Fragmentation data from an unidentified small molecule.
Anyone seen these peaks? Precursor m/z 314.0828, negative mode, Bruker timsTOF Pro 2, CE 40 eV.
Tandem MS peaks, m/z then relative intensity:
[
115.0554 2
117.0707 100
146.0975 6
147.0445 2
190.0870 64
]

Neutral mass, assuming [M-H]-: 314.0828 + 1.0073 = 315.0901 Da.
Elemental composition C17H17NO3S (-9.0 ppm, RDBE 10), picked from 55 formulas within 10 ppm.
Annotated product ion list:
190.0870 C11H12NO2-, loss of C6H4OS
146.0975 C10H12N-, loss of C7H4O3S
117.0707 C9H9-, loss of C8H7NO3S
Rough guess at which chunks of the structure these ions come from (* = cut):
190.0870 *N1CC(C(=O)O)C(c2ccccc2)C1
146.0975 *C1CN(*)CC1c1ccccc1
All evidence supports C17H17NO3S with the connectivity O=C(O)C1CN(C(=O)Cc2ccsc2)CC1c1ccccc1.
